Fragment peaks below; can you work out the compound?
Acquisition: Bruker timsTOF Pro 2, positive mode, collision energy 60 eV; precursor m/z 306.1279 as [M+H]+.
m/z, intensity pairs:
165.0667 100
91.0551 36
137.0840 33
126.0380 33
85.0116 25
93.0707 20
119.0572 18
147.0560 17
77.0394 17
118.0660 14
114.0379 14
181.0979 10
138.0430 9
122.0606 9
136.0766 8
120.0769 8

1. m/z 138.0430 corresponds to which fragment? C6H6N2O2+
2. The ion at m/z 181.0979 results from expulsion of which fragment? C6H7NS
3. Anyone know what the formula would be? C15H19N3O2S
4. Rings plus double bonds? 8
5. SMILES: Cc1nc(C)c(CNC(=O)c2cc(O)nc(C(C)C)c2)s1
